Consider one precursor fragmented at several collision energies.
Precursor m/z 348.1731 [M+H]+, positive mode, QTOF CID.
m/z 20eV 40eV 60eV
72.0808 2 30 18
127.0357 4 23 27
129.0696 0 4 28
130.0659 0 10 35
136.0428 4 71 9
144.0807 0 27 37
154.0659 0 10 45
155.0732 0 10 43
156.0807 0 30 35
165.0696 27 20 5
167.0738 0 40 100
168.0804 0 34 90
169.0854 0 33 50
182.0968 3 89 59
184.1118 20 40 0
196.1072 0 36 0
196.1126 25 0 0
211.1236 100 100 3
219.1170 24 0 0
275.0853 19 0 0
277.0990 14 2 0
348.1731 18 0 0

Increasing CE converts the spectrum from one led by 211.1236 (C14H15N2+) to one led by 167.0738 (C12H9N+).
{"formula": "C18H25N3O2S", "smiles": "CCN(CC)S(=O)(=O)N1CC=C(c2c(C)[nH]c3ccccc23)CC1"}
